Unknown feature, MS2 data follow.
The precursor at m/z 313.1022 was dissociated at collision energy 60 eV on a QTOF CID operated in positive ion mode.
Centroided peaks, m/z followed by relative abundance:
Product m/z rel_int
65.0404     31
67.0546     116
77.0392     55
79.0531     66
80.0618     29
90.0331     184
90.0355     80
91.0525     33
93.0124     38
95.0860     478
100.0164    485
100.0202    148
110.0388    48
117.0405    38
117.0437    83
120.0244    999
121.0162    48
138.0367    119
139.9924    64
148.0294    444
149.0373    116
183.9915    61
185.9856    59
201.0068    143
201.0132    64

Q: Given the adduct [M+H]+, what is the neutral mass? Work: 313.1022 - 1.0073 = 312.0949 Da.
Taking C14H17FN2O3S from the 56 candidates at 10 ppm (+1.7 ppm error, RDBE 7).
Subformula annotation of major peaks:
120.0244 C7H3FN+, loss of C7H15NO3S
100.0164 C7H2N+, loss of C7H16FNO3S
95.0860 C7H11+, loss of C7H7FN2O3S
79.0531 C6H7+, loss of C8H11FN2O3S
67.0546 C5H7+, loss of C9H11FN2O3S
Q: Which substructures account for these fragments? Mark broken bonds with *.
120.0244 *c1cccc(F)c1C#N
100.0164 *c1cccc(*)c1C#N
95.0860 *CC1(C)CCCC1*
79.0531 *C1CCCC1(*)C
Confirmed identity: 2-cyano-3-fluoro-N-[2-(hydroxymethyl)-2-methylcyclopentyl]benzene-1-sulfonamide, C14H17FN2O3S, CC1(CO)CCCC1NS(=O)(=O)c1cccc(F)c1C#N
